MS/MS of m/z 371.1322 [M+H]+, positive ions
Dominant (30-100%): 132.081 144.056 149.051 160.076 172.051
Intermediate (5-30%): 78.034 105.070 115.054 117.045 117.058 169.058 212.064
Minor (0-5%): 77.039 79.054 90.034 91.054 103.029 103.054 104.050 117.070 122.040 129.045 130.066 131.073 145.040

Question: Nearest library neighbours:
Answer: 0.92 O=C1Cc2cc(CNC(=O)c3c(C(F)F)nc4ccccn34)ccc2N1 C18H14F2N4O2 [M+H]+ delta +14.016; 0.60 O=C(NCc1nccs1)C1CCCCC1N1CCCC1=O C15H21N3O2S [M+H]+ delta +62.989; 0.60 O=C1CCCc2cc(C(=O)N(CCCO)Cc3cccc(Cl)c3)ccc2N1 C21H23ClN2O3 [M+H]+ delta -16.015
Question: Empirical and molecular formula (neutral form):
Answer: C19H16F2N4O2
Question: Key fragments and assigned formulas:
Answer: 169.058 C8H7F2N2+; 149.051 C8H6FN2+; 144.056 C8H6N3+; 132.081 C9H10N+; 105.070 C8H9+
Question: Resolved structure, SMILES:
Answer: c1cc(C(C)NC(=O)c2c(C(F)F)nc3ccccn23)cc2c1NC(=O)C2
Question: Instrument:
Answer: Bruker timsTOF Pro 2
Question: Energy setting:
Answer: 60 eV
Question: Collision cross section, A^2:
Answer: 191.4
